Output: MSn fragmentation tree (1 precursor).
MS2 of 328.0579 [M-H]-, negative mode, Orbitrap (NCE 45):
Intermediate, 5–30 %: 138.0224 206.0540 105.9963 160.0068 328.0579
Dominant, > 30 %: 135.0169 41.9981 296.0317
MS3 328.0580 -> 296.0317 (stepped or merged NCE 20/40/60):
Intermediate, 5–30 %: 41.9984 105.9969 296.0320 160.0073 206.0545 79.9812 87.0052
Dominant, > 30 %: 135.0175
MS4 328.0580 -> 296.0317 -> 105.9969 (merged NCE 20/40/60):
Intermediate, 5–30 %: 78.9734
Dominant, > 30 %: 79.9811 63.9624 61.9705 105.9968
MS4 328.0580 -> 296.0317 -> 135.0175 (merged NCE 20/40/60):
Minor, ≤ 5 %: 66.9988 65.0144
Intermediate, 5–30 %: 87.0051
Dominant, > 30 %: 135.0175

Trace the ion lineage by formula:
C10H13F3N3O4S- -(CH4O)-> C9H9F3N3O3S- -(C7H5F3N2O)-> C2H4NO2S-
C10H13F3N3O4S- -(CH4O)-> C9H9F3N3O3S- -(C5H7NO3S)-> C4H2F3N2-
Q: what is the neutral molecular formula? C10H14F3N3O4S. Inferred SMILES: COCCS(=O)(=O)NC(=O)C(C)n1ccc(C(F)(F)F)n1.
